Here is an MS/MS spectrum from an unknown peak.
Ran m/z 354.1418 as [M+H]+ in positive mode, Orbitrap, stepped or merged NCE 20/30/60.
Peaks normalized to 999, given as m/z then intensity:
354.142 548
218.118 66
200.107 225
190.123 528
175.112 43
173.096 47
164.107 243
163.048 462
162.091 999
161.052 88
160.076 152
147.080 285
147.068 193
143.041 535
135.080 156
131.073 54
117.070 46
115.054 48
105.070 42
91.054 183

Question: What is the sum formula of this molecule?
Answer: C17H18F3N3O2
Question: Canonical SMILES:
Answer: c1cc2c(c(OC)c1)CN(C(=O)C(C)n1ccc(C(F)(F)F)n1)CC2
